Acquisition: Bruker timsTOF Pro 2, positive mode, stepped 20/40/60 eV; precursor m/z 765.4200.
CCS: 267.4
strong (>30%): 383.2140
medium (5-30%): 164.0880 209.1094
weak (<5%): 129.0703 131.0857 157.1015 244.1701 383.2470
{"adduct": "[2M+H]+", "neutral_mass": "382.2057", "formula": "C23H27FN2O2", "groups": "lactam, secondary amine, benzene ring, aryl fluoride", "smiles": "C1CC(CNC2CCCN(c3cccc(F)c3)C2=O)(c2ccccc2)CCO1", "name": "1-(3-fluorophenyl)-3-{[(4-phenyloxan-4-yl)methyl]amino}piperidin-2-one"}
